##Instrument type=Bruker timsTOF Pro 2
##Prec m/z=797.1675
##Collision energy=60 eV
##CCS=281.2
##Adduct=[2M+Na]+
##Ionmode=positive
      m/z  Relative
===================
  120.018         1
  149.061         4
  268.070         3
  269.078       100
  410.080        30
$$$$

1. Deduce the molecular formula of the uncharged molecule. C18H17N3O5S
2. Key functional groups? ester, benzene ring, pyrazole
3. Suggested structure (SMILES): CCOc1ccccc1C(=O)Oc1cc(N)n(S(=O)(=O)c2ccccc2)n1
